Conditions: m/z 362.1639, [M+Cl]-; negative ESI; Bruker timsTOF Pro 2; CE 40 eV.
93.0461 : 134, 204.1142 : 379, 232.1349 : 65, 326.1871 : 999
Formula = C19H25N3O2
Smiles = O=C(Nc1ccncc1)C1CCN(C(=O)C2C3CCCCC32)CC1
Name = 1-{bicyclo[4.1.0]heptane-7-carbonyl}-N-(pyridin-4-yl)piperidine-4-carboxamide
